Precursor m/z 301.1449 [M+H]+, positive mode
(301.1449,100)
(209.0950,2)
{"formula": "C19H16N4", "smiles": "c1cncc(CNc2cccc(-c3nc4ccccc4[nH]3)c2)c1", "instrument": "Orbitrap ID-X", "collision_energy": "20% (normalized)"}
